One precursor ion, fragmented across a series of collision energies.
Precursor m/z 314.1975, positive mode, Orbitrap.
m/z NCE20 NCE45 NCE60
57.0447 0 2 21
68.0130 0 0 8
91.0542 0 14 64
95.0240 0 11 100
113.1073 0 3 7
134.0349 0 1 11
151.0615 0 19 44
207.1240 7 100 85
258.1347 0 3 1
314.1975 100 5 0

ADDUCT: [M+H]+
FRAGMENTS: 207.1240 C10H15N4O+, 151.0615 C6H7N4O+, 134.0349 C6H4N3O+, 91.0542 C7H7+
FORMULA: C17H23N5O
NAME: 4-AMINO-N-BENZYL-2-[BUTYL(METHYL)AMINO]PYRIMIDINE-5-CARBOXAMIDE
SMILES: CCCCN(C)c1ncc(C(=O)NCc2ccccc2)c(N)n1
